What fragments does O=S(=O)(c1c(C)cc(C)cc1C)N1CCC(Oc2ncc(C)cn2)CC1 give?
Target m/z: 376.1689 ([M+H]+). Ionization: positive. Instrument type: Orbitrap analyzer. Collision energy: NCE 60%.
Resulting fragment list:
intense (> 30 %): 119.0852 | moderate (5–30 %): 111.0549; 91.0539; 137.0958; 82.0648; 147.0914 | faint (≤ 5 %): 117.0696
